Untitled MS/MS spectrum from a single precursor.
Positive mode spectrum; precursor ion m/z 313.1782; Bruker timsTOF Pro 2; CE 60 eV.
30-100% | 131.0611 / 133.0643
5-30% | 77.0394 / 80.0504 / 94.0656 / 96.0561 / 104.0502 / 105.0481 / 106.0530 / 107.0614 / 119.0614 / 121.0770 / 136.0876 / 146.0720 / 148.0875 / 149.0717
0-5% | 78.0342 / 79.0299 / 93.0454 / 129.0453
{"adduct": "[M+H]+", "neutral_mass": "312.1699", "fragments": "148.0875 C8H10N3+; 146.0720 C8H8N3+; 131.0611 C8H7N2+; 121.0770 C7H9N2+; 104.0502 C7H6N+", "formula": "C16H20N6O", "rdbe": "10", "smiles": "N1(C(=O)c2cncnc2C(C)C)CCCC1c1ccc(N)nn1"}
